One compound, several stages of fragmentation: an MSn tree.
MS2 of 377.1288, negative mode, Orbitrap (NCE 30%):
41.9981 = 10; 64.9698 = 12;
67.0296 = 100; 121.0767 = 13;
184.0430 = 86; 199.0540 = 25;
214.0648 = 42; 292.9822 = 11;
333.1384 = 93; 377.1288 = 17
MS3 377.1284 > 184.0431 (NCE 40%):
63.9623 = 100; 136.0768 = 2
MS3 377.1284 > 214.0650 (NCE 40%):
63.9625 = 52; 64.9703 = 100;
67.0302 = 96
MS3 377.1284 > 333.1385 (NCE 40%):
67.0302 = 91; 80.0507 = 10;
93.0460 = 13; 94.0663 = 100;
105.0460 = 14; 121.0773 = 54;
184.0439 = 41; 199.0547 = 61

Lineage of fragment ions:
C17H21N4O4S- -(C9H11N3O2)-> C8H10NO2S-
C17H21N4O4S- -(C9H9NO2)-> C8H12N3O2S-
C17H21N4O4S- -(CO2)-> C16H21N4O2S-
Which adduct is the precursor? [M-H]-
Best-fit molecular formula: C17H22N4O4S
2D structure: CN(C)c1cccc(S(=O)(=O)N2CCCC(n3cc(C(=O)O)cn3)C2)c1
